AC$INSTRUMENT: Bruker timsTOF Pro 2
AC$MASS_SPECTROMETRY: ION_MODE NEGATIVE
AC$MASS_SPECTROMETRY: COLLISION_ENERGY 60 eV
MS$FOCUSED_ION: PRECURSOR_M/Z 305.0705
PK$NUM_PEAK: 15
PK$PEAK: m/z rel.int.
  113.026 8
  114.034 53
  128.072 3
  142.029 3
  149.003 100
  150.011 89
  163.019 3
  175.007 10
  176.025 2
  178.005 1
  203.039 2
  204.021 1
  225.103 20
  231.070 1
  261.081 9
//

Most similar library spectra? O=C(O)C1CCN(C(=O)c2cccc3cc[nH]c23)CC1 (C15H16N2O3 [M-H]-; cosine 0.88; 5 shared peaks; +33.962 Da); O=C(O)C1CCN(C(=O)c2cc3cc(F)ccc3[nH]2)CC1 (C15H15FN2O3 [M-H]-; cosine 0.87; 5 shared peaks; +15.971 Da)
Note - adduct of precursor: [M-H]-
Formula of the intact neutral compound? C15H15ClN2O3
Precursor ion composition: C15H14ClN2O3-
Structure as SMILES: c1cc(Cl)cc2cc(C(=O)N3CCCCC3C(=O)O)[nH]c12
